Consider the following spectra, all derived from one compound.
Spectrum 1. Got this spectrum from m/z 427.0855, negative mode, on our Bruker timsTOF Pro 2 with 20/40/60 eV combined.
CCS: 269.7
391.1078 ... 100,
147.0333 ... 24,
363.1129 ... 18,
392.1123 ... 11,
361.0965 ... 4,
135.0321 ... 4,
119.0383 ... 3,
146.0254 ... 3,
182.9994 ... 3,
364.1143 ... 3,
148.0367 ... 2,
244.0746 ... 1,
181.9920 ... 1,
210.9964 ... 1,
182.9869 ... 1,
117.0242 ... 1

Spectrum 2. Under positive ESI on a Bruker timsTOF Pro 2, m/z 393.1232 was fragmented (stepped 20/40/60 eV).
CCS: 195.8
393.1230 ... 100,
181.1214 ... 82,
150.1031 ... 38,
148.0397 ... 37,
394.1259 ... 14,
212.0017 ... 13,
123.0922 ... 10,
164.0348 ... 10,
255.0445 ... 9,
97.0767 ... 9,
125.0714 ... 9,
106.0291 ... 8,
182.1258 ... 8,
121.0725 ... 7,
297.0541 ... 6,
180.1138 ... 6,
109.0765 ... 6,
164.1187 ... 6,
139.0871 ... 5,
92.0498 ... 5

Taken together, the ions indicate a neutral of 392.1161 from 427.0855 as [M+Cl]-; 392.1159 from 393.1232 as [M+H]+.
Proposed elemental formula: C17H20N4O5S
Exercise: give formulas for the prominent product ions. from the [M+Cl]- precursor, 391.1078 C17H19N4O5S-; 363.1129 C16H19N4O4S-; 361.0965 C16H17N4O4S-; 146.0254 C8H4NO2-
Give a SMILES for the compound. c1cc(S(=O)(=O)N2CCOC(c3cnn(CC)c3)C2)cc2c1OCC(=O)N2
